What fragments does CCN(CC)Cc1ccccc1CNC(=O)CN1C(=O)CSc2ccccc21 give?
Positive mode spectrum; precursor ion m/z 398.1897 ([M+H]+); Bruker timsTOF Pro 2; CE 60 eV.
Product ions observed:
| m/z | rel. int. |
|---|---|
| 77.0385 | 3 |
| 91.0543 | 4 |
| 93.0702 | 7 |
| 105.0702 | 4 |
| 109.0110 | 6 |
| 117.0577 | 42 |
| 120.0811 | 7 |
| 150.0376 | 100 |
| 152.0339 | 6 |
| 178.0324 | 2 |
Collision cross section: 189.6
